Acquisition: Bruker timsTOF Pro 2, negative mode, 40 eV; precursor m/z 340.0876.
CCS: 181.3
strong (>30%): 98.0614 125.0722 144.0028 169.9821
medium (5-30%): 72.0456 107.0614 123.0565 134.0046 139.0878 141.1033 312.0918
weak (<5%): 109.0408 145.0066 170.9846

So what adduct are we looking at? [M-H]-
Assigned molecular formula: C15H17ClFN3O3
Which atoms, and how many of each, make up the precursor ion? C15H16ClFN3O3-
Main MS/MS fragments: 169.9821 C7H2ClFNO-, 144.0028 C6H4ClFN-, 125.0722 C6H9N2O-
What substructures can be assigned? amide, lactam, benzene ring, piperazine, aryl fluoride, aryl chloride
Report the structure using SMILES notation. CN1CCN(C(=O)C(=O)Nc2ccc(Cl)c(F)c2)C(C)(C)C1=O
